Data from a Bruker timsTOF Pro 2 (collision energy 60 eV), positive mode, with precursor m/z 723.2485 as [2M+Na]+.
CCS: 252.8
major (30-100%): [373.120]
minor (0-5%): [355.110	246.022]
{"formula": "C17H22N2O4S"}
